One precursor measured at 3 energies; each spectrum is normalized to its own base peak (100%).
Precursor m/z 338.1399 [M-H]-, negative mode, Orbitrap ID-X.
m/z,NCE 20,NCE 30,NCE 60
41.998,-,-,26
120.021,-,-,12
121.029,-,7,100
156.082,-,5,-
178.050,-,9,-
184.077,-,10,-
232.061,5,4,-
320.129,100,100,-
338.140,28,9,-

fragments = 320.129 C20H18NO3-; 41.998 CNO-
formula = C20H21NO4
smiles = COC(=O)c1ccc(C(=O)NCC2(O)CCc3ccccc3C2)cc1
